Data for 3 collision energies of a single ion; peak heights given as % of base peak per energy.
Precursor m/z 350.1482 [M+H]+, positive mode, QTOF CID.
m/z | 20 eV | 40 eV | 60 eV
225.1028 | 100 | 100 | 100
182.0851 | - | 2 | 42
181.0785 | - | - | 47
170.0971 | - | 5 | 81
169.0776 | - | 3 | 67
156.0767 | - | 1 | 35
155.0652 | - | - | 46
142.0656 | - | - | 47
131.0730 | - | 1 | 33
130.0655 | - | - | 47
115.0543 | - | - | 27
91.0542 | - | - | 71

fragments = 225.1028 C14H13N2O+, 91.0542 C7H7+
formula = C18H18F3N3O
smiles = Cc1ccccc1-n1nc(C(=O)N2CCC2C(F)(F)F)c2c1CCC2
